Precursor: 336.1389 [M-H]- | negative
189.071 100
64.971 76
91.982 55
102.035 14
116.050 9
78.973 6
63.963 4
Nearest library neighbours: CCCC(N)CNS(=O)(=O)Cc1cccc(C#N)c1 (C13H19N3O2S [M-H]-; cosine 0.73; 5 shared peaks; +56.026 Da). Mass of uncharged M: 337.1460. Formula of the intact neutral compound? C16H23N3O3S. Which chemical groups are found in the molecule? methoxy; tertiary amine; nitrile; sulfonamide; benzene ring; pyrrolidine. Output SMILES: COCCN1CCCC1CNS(=O)(=O)Cc1cccc(C#N)c1. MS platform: Bruker timsTOF Pro 2. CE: 40 eV. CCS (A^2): 181.1.
